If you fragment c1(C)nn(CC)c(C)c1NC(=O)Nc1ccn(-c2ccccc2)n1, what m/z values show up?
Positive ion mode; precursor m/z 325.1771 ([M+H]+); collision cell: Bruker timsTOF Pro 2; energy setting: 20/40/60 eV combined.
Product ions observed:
[166.098, 100]
[160.088, 90]
[325.178, 49]
[138.067, 39]
[140.119, 14]
[95.061, 10]
[186.066, 6]
[143.061, 5]
[133.076, 5]
[69.045, 5]
[118.065, 5]
[106.065, 4]
Ion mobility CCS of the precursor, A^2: 183.4
